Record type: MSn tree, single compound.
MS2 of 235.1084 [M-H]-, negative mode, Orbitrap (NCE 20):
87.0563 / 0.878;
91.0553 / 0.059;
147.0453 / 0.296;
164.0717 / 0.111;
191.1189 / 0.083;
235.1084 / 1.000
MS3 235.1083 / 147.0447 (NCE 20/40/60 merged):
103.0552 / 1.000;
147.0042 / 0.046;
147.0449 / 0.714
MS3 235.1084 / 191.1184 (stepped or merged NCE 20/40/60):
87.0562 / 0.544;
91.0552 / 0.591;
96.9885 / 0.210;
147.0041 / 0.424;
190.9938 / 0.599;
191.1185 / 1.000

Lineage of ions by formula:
C12H15N2O3-, minus C3H8N2O gives C9H7O2-
C12H15N2O3-, minus CO2 gives C11H15N2O-
{"formula": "C12H16N2O3", "smiles": "c1ccccc1CC(NC(=O)C(C)N)C(=O)O", "name": "Ala-phe"}
